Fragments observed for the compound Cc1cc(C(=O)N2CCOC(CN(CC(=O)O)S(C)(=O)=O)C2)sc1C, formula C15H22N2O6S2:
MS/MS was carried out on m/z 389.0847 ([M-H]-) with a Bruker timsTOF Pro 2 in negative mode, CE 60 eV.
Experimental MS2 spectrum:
# m/z (Th)	RA
63.964	78
74.027	4
78.987	100
86.025	2
92.988	3
93.998	11
108.012	7
111.028	63
Collision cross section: 186.0
